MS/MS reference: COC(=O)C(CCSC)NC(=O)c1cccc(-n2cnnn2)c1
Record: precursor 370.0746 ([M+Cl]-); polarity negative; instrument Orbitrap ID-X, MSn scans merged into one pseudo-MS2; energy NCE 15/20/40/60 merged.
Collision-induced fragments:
mz[334.0957]=100;mz[116.0375]=48;mz[117.0452]=35;mz[142.0401]=25;mz[46.9957]=25;mz[198.0662]=20;mz[302.0712]=15;mz[144.0322]=8;mz[199.0740]=6
